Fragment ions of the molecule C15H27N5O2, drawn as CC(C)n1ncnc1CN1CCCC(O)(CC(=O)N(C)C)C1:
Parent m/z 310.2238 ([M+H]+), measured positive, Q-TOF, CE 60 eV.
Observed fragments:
[
72.045,505 [C3H6NO+]
96.082,824 [C6H10N+]
108.081,468 [C7H10N+]
110.097,246 [C7H12N+]
112.076,999 [C6H10NO+]
136.076,787 [C8H10NO+]
138.092,325 [C8H12NO+]
152.108,273 [C9H14NO+]
]
